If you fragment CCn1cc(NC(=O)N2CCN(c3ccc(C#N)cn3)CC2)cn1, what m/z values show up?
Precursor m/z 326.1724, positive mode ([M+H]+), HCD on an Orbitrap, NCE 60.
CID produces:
42.034=3 (C2H4N+) | 44.049=3 (C2H6N+) | 55.029=6 (C2H3N2+) | 70.028=8 (C3H4NO+) | 82.040=3 (C3H4N3+) | 110.035=37 (C4H4N3O+) | 119.060=14 (C7H7N2+) | 120.056=4 (C6H6N3+) | 121.039=18 (C6H5N2O+) | 138.066=33 (C6H8N3O+) | 144.056=5 (C8H6N3+) | 145.051=3 (C7H5N4+) | 146.071=100 (C8H8N3+) | 157.064=4 (C9H7N3+) | 172.087=18 (C10H10N3+) | 173.082=13 (C9H9N4+)
